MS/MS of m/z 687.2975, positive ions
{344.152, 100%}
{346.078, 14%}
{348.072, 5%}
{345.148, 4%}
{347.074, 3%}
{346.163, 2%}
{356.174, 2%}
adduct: [2M+H]+
formula: C17H18FN5O2
fragments: 344.152 C17H19FN5O2+
instrument: Bruker timsTOF Pro 2
collision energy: 20 eV
ccs: 249.1
